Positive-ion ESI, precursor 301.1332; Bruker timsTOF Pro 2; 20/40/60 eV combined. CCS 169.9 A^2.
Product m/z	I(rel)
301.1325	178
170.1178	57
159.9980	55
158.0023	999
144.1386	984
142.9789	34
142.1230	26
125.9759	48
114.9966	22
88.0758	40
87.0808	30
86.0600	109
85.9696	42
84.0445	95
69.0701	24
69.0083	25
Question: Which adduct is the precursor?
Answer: [M+H]+
Question: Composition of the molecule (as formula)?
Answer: C12H20N4O3S
Question: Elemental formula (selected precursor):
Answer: C12H21N4O3S+
Question: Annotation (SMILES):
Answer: COc1nnc(NC(=O)N2CCCOC(C(C)C)C2)s1
